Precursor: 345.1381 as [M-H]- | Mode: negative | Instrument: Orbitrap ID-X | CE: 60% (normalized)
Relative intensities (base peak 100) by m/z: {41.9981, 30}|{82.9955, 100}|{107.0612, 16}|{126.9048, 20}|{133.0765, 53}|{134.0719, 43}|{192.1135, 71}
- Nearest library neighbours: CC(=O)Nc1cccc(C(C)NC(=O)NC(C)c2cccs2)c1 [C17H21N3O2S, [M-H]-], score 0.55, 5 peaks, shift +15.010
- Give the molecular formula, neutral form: C17H22N4O2S
- Interpreted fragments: 192.1135 C10H14N3O-, 134.0719 C7H8N3-, 133.0765 C8H9N2-, 82.9955 C4H3S-, 41.9981 CNO-
- functional_groups: amide; tertiary amine; thiophene; imidazole
- Structure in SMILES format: C1COCCC12c1nc[nH]c1CCN2CC(=O)NCc1cccs1
